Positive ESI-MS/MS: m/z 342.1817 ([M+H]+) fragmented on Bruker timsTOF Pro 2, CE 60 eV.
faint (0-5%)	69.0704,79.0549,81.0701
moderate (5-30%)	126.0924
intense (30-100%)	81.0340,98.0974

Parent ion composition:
C19H24N3O3+
Can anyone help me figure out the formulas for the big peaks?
126.0924 C7H12NO+, 98.0974 C6H12N+, 81.0701 C6H9+, 81.0340 C5H5O+
What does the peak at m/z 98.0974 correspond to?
C6H12N+
Which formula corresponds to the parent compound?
C19H23N3O3
Total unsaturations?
10
Deduced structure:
O=C1CCCCCN1CC(=O)N(Cc1cccnc1)Cc1ccco1
